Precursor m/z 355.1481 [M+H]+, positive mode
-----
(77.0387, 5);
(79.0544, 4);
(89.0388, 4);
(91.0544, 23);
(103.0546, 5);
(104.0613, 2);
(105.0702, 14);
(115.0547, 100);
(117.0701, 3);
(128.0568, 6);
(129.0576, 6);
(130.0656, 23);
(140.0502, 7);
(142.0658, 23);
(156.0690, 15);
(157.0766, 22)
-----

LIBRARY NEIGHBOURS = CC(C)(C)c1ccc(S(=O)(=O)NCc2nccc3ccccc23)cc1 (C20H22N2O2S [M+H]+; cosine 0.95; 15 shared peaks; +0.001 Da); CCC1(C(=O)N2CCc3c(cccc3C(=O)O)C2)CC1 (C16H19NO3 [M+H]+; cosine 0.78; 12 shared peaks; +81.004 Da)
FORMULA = C20H22N2O2S
PRECURSOR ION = C20H23N2O2S+
FRAGMENTS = 130.0656 C9H8N+; 115.0547 C9H7+; 91.0544 C7H7+
SMILES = CCC(C)c1ccc(S(=O)(=O)NCc2nccc3ccccc23)cc1
INSTRUMENT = Bruker timsTOF Pro 2
COLLISION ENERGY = 60 eV
CCS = 190.3
